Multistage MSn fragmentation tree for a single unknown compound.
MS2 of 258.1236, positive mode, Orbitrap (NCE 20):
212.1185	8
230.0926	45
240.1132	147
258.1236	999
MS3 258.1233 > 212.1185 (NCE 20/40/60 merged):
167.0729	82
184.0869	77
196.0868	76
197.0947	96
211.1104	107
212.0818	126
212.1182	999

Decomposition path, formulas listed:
C14H16N3O2+ -(CH2O2)-> C13H14N3+
adduct: [M+H]+
formula: C14H15N3O2
smiles: Cn1nc(C2CC2)c2c(C(=O)O)cc(C3CC3)nc21
